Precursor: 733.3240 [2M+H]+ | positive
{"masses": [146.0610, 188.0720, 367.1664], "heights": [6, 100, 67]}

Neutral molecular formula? C21H22N2O4. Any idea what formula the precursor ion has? C42H45N4O8+. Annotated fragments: 367.1664 C21H23N2O4+; 188.0720 C11H10NO2+; 146.0610 C9H8NO+. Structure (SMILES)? CC(=O)N1CCc2cc(C(=O)N(CCc3ccccc3)CC(=O)O)ccc21. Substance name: 2-[1-(1-acetyl-2,3-dihydro-1H-indol-5-yl)-N-(2-phenylethyl)formamido]acetic acid. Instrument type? Bruker timsTOF Pro 2. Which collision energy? 20/40/60 eV combined. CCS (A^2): 261.9.
